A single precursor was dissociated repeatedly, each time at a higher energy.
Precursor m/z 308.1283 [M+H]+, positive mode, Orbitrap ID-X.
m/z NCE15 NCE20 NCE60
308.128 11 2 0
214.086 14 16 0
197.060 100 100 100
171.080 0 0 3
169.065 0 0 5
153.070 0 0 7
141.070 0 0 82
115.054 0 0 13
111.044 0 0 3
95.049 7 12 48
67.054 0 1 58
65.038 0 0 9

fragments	214.086 C13H12NO2+, 197.060 C13H9O2+, 141.070 C11H9+, 95.049 C6H7O+, 67.054 C5H7+
formula	C19H17NO3
smiles	O=C(NCCc1ccoc1)c1ccc(Oc2ccccc2)cc1
